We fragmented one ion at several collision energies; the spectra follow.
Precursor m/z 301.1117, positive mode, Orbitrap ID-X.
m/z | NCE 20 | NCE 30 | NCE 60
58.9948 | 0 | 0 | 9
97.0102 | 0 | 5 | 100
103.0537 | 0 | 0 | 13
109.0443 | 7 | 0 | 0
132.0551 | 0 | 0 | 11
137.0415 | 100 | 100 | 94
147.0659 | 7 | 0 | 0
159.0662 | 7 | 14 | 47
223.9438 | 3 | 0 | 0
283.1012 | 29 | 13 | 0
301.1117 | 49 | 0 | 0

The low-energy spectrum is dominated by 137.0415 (C8H9S+), the high-energy spectrum by 97.0102 (C5H5S+).
Adduct	[M+H]+
Fragments	283.1012 C15H15N4S+; 159.0662 C8H7N4+; 137.0415 C8H9S+; 132.0551 C7H6N3+; 97.0102 C5H5S+
Formula	C15H16N4OS
Smiles	CC(O)(CNc1ncnc2cnccc12)Cc1ccsc1
